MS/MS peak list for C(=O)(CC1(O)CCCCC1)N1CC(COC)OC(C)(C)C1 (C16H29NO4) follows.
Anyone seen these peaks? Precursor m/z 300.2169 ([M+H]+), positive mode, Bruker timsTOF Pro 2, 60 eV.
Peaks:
tall (above 30% of base peak): [67.055 [C5H7+], 79.055 [C6H7+], 81.071 [C6H9+], 84.082 [C5H10N+], 95.086 [C7H11+]]
medium (5-30%): [65.039 [C5H5+], 77.039 [C6H5+], 82.066 [C5H8N+], 91.055 [C7H7+], 93.070 [C7H9+], 94.066 [C6H8N+], 108.081 [C7H10N+], 110.097 [C7H12N+], 128.108 [C7H14NO+]]
short (below 5%): [71.050 [C4H7O+], 86.097 [C5H12N+]]
